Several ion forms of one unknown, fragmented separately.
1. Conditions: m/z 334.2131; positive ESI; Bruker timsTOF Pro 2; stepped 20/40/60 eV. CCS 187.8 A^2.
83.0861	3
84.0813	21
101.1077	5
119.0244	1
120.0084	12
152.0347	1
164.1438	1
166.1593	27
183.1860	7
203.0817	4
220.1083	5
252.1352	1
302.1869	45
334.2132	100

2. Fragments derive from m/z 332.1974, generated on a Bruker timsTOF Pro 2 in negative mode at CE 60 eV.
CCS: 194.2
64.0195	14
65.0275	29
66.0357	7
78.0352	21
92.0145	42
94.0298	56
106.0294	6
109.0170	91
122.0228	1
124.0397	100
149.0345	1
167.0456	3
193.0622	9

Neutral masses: 333.2058 from 334.2131 as [M+H]+; 333.2047 from 332.1974 as [M-H]-.
1. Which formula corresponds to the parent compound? C18H27N3O3
2. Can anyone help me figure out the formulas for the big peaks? from the [M-H]- precursor, 124.0397 C6H6NO2-; 109.0170 C5H3NO2-; 94.0298 C5H4NO-; 92.0145 C5H2NO-; 65.0275 C4H3N-
3. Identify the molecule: methyl 5-[(1-cyclohexylpiperidin-4-yl)carbamoyl]-1H-pyrrole-2-carboxylate
4. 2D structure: COC(=O)c1ccc(C(=O)NC2CCN(C3CCCCC3)CC2)[nH]1
